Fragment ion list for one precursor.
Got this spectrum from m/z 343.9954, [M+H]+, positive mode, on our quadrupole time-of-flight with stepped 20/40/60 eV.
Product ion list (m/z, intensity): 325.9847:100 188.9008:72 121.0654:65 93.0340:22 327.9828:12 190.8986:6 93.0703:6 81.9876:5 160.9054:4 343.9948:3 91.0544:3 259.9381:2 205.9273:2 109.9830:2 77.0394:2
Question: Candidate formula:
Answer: C13H14BrNO3S
Question: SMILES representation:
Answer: O=C(NC1C2CCC(C2)C1C(=O)O)c1sccc1Br
